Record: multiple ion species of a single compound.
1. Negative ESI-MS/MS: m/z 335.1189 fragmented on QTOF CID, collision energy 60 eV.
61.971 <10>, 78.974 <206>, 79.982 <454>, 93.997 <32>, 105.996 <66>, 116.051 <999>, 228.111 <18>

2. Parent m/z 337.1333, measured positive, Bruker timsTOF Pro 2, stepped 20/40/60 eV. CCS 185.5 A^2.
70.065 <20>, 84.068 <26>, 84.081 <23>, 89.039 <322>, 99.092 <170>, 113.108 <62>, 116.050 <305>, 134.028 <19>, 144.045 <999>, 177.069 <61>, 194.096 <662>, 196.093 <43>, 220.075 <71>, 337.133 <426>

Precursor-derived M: 336.1262 from 335.1189 as [M-H]-; 336.1260 from 337.1333 as [M+H]+.
1. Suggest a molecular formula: C15H20N4O3S
2. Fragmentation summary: from the [M-H]- precursor, 116.051 C8H6N-; 105.996 C2H4NO2S-; 93.997 CH4NO2S-; 79.982 H2NO2S-; 78.974 HNO2S-
3. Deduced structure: c12ccccc1[nH]c(C(=O)N1CCN(CCS(N)(=O)=O)CC1)c2
